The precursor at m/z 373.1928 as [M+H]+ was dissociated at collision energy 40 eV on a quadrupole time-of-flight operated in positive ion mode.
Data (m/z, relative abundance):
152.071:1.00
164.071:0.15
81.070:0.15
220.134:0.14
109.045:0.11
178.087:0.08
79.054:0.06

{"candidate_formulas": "C21H25FN2O3 (+1.6 ppm), C18H29ClF4O (+3.3 ppm), C11H29N6O6P (-8.3 ppm), C10H29N8O3PS (+9.2 ppm), C20H33ClO2S (-9.3 ppm); 71 CHNOPSFCl formulas within 10 ppm", "formula": "C21H25FN2O3", "diagnostic_ions": "109.045 = fluorobenzyl", "smiles": "CC(C)CC(C(=O)NCc1ccccc1F)N1C(=O)C2CC=CCC2C1=O"}
